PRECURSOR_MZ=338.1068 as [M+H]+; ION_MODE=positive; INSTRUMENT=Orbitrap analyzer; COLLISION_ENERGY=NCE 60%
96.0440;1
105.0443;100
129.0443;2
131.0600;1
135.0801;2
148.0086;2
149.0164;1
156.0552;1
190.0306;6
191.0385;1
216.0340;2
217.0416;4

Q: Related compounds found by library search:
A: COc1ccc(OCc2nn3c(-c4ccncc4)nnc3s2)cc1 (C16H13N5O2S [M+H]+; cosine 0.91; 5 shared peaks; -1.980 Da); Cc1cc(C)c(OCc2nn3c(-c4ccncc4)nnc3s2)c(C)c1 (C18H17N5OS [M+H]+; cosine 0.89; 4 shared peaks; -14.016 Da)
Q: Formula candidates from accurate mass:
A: C7H19ClF2N7O2P (+0.2 ppm), C17H15N5OS (-0.6 ppm), C8H15F4N5O5 (-4.2 ppm); 35 CHNOPSFCl formulas within 5 ppm
Q: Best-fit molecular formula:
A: C17H15N5OS
Q: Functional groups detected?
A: benzene ring, pyridine
Q: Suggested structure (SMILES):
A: Cc1cccc(C)c1OCc1nn2c(-c3ccccn3)nnc2s1
